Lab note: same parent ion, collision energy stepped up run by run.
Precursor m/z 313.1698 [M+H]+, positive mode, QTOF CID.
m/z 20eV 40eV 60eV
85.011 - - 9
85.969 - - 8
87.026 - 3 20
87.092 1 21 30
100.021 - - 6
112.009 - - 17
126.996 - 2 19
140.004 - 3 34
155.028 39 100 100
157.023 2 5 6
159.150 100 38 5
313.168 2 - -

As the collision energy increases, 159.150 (C8H19N2O+) gives way to 155.028 (C6H7N2OS+) as the dominant ion.
fragments: 159.150 C8H19N2O+, 155.028 C6H7N2OS+, 140.004 C5H4N2OS+, 126.996 C4H3N2OS+, 112.009 C4H4N2S+, 87.092 C4H11N2+
formula: C14H24N4O2S
smiles: C1CN(C(CC)CO)CCN1C(=O)Nc1ncc(CC)s1
